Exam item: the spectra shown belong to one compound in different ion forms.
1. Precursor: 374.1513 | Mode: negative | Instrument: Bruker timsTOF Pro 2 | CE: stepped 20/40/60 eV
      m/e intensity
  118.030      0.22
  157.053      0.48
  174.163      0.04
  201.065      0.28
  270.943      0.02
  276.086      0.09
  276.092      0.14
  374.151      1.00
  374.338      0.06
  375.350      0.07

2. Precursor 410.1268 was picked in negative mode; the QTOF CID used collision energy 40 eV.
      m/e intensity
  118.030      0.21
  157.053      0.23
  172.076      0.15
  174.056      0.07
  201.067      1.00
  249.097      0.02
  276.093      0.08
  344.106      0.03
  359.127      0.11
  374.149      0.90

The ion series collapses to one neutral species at 375.1586 from 374.1513 as [M-H]-, 375.1574 from 410.1268 as [M+Cl]-.
Neutral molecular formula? C22H21N3O3. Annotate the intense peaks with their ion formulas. from the [M+Cl]- precursor, 374.149 C22H20N3O3-; 359.127 C21H17N3O3-; 201.067 C11H9N2O2-; 172.076 C11H10NO-; 118.030 C7H4NO-. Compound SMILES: COc1ccc2nc(C)c(C(=O)Nc3cccc(C(=O)NC4CC4)c3)cc2c1.
